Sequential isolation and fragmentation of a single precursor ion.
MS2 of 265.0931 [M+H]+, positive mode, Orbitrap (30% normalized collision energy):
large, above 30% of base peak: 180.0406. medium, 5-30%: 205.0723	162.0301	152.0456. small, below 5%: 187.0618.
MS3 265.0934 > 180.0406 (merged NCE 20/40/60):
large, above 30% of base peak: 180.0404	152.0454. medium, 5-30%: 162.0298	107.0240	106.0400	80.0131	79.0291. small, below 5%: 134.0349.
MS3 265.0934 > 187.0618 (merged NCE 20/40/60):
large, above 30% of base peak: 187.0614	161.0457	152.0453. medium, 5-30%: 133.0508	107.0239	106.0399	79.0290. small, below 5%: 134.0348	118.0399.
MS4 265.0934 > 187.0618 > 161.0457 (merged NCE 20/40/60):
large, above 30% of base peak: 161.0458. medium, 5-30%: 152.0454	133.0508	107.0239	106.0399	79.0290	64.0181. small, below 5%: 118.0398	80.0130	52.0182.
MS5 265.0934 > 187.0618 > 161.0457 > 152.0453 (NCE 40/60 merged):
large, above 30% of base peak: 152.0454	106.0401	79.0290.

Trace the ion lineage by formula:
C11H13N4O4+ -(C2H6O3)-> C9H7N4O+ -(C2H2)-> C7H5N4O+
FORMULA	C11H12N4O4
SMILES	COC(=O)C(C)NC(=O)c1ccc2[nH]c(=O)[nH]c2n1
